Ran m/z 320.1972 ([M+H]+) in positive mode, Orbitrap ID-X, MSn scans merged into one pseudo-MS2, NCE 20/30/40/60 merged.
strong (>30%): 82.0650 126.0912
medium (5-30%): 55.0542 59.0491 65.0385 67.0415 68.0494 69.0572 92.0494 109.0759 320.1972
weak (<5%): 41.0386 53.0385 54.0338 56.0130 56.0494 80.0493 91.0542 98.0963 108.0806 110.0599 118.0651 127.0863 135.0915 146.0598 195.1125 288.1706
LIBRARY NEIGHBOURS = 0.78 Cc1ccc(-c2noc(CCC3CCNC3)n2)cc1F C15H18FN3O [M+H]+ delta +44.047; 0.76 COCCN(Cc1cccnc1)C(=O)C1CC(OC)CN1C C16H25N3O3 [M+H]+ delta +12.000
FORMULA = C17H25N3O3
FRAGMENTS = 126.0912 C7H12NO+; 109.0759 C6H9N2+; 82.0650 C5H8N+; 67.0415 C4H5N+; 65.0385 C5H5+
SMILES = COC(C)C(=O)Nc1cccc(NC(=O)CCC2CCNC2)c1
